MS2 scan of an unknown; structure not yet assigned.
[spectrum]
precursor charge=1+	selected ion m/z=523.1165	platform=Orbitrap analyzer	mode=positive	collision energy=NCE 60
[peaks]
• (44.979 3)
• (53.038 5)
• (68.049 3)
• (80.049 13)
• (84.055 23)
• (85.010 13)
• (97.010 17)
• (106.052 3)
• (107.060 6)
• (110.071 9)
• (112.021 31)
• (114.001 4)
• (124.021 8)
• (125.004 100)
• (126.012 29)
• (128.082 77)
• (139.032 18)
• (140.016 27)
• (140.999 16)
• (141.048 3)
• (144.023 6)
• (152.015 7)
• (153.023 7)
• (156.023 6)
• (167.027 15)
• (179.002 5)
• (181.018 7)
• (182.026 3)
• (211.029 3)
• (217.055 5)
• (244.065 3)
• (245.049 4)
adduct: [M+H]+
neutral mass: 522.1104
fragments: 140.016 C6H6NOS+; 128.082 C5H10N3O+; 126.012 C4H4N3S+; 125.004 C4H3N3S+; 112.021 C5H6NS+
formula: C19H22N8O6S2
smiles: C(O)Cn1c(=N)ccn1CC1=C(C(=O)O)N2C(=O)C(NC(=O)C(=NOC)c3csc(N)n3)C2SC1
name: cefoselisum
